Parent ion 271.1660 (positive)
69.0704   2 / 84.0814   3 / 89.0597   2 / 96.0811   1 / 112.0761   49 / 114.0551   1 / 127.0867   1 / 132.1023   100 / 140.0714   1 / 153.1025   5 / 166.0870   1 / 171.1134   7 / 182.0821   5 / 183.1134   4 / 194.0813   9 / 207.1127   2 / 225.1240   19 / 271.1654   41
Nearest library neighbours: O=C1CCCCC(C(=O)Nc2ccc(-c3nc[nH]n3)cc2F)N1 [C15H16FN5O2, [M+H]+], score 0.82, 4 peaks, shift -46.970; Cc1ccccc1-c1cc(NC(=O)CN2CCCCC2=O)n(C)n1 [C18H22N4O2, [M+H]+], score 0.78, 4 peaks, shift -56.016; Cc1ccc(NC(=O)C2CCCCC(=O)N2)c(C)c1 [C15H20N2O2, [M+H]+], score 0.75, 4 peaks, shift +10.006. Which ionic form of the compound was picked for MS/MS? [M+H]+. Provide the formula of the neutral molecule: C13H22N2O4. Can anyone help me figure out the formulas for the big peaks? 225.1240 C11H17N2O3+, 132.1023 C6H14NO2+, 112.0761 C6H10NO+. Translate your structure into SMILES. C(CC(=O)OCC)N(C)C(=O)C1CCCCC(=O)N1. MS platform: Bruker timsTOF Pro 2. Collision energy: 20 eV. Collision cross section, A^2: 164.7.
